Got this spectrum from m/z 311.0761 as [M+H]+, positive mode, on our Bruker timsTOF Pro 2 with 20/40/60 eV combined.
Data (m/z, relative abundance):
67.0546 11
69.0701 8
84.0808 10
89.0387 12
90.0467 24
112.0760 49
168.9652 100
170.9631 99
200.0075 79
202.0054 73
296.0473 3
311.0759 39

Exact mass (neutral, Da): 310.0681
Annotate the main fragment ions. 200.0075 C8H11BrN+, 168.9652 C7H6Br+, 112.0760 C6H10NO+, 90.0467 C7H6+, 89.0387 C7H5+, 84.0808 C5H10N+, 69.0701 C5H9+, 67.0546 C5H7+
MolecularFormula: C14H19BrN2O
Structure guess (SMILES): CN(Cc1ccccc1Br)C(=O)C1CCC(N)C1
